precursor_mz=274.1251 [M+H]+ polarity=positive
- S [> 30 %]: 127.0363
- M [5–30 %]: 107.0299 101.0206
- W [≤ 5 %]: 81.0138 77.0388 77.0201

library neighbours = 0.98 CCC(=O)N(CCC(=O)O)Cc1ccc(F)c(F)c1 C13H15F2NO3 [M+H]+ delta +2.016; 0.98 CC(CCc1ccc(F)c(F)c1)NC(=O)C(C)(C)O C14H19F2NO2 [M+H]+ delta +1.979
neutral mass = 273.1176
formula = C13H17F2NO3
diagnostic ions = 77.0388 = phenyl
rdbe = 5
smiles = CCN(Cc1c(F)cccc1F)CC(C)(O)C(=O)O
instrument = Bruker timsTOF Pro 2
collision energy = 60 eV
ccs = 152.3
